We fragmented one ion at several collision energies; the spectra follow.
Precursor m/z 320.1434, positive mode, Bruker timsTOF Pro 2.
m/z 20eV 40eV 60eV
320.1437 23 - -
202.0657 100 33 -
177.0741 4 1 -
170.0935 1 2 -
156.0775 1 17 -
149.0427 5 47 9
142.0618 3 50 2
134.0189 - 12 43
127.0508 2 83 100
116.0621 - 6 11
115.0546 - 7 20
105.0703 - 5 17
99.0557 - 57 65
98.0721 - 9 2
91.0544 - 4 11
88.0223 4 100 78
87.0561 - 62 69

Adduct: [M+H]+. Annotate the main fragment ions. 156.0775 C6H10N3O2+; 149.0427 C9H9S+; 142.0618 C5H8N3O2+; 134.0189 C8H6S+; 127.0508 C5H7N2O2+; 116.0621 C9H8+; 115.0546 C9H7+; 105.0703 C8H9+. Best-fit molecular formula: C16H21N3O2S. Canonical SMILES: CC1SCCN(CC(=O)N2CCNC2=O)C1c1ccccc1.
